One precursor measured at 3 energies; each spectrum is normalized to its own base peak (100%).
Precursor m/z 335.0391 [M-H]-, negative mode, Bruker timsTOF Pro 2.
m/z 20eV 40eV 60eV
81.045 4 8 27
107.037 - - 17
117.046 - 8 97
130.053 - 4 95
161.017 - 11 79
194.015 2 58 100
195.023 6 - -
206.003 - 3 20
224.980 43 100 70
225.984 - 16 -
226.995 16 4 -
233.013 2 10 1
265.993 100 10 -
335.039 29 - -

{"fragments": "265.993 C9H6N4O2S2-, 226.995 C8H7N2O2S2-, 224.980 C8H5N2O2S2-, 130.053 C8H6N2-, 117.046 C7H5N2-, 107.037 C4H3N4-", "formula": "C12H12N6O2S2", "name": "3-({[1-(prop-2-en-1-yl)-1H-1,2,3,4-tetrazol-5-yl]sulfanyl}methyl)-2H-1lambda6,2,4-benzothiadiazine-1,1-dione", "smiles": "C=CCn1nnnc1SCC1=Nc2ccccc2S(=O)(=O)N1"}
